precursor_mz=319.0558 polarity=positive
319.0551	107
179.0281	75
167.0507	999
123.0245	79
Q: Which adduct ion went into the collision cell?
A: [M+H]+
Q: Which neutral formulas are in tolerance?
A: C15H11FN2O3S (+3.4 ppm), C11H11FN2O8 (-4.5 ppm), C14H13ClF2O4 (+4.7 ppm), C8H15ClN2O9 (+6.0 ppm), C8H8F2N8O2S (+8.3 ppm); 90 CHNOPSFCl formulas within 10 ppm
Q: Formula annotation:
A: C15H11FN2O3S
Q: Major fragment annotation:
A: 167.0507 C9H8FO2+; 123.0245 C7H4FO+
Q: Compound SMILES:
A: O=C(OCCn1cnc2ccsc2c1=O)c1ccc(F)cc1
Q: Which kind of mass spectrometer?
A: Bruker timsTOF Pro 2
Q: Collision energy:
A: 20 eV
